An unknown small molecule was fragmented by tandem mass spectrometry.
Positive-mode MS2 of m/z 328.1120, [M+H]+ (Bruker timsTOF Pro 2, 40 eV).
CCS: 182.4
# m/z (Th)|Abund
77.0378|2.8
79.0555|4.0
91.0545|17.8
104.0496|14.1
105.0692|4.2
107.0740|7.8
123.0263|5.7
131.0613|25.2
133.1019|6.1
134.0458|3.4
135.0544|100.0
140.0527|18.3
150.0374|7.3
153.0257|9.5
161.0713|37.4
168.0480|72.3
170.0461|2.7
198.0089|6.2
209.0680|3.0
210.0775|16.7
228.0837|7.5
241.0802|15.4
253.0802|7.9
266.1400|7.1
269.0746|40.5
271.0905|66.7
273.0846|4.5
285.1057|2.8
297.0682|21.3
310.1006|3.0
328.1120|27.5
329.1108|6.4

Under [M+H]+, neutral M equals 328.1120 - 1.0073 = 327.1047 Da.
Accurate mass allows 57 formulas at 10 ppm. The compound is C17H17N3O2S (+1.8 ppm, 11 rings plus double bonds).
Identify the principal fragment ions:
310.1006 C17H16N3OS+, loss of water (H2O)
297.0682 C16H13N2O2S+, loss of methylamine (CH5N)
271.0905 C15H15N2OS+, loss of C2H3NO
269.0746 C15H13N2OS+, loss of C2H5NO
253.0802 C15H13N2S+, loss of C2H5NO2
241.0802 C14H13N2S+, loss of C3H5NO2
107.0740 C7H9N+, loss of C10H9N2O2S
104.0496 C7H6N+, loss of C10H12N2O2S
79.0555 C6H7+, loss of C11H11N3O2S
Fragmentation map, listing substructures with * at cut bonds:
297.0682 *C(=O)c1cccc(-c2nc3sc(C)c(CC)c3c(=O)[nH]2)c1
271.0905 *c1cccc(-c2nc3sc(C)c(CC)c3c(=O)[nH]2)c1
269.0746 *c1cccc(-c2nc3sc(C)c(CC)c3c(=O)[nH]2)c1
79.0555 *c1cccc(*)c1
The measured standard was 3-{5-ethyl-6-methyl-4-oxo-3H,4H-thieno[2,3-d]pyrimidin-2-yl}-N-methylbenzamide (C17H17N3O2S), SMILES CCc1c(C)sc2nc(-c3cccc(C(=O)NC)c3)[nH]c(=O)c12.
